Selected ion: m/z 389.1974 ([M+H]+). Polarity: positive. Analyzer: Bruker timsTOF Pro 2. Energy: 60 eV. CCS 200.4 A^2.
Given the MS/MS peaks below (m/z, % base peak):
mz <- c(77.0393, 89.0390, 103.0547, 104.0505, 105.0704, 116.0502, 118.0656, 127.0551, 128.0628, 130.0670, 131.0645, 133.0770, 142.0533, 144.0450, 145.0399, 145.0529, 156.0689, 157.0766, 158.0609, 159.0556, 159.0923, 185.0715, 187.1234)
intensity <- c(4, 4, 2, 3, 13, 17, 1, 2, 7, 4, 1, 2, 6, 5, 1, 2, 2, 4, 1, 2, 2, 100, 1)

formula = C23H24N4O2
smiles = Cc1nn(-c2ccccc2)cc1C(=O)NCc1ccccc1CN1CCCC1=O
